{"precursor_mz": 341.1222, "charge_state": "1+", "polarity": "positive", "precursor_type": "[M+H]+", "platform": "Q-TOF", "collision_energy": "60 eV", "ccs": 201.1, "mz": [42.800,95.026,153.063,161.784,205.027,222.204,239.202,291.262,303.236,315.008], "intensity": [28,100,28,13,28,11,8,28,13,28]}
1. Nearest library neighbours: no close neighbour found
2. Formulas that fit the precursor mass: C15H15F3N4O2 (+0.6 ppm), C12H17ClN8O2 (-4.0 ppm), C13H17FN6O2S (+9.3 ppm); 76 CHNOPSFCl formulas within 10 ppm
3. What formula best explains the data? C15H15F3N4O2
4. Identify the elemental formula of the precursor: C15H16F3N4O2+
5. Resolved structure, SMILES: Cc1ccc(C(N)=O)cc1NC(=O)c1cnn(CCC(F)(F)F)c1
